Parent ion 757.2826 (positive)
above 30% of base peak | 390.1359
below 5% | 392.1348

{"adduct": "[2M+Na]+", "formula": "C18H23ClFN3O2", "instrument": "Bruker timsTOF Pro 2", "collision_energy": "20 eV", "ccs": "261.2"}
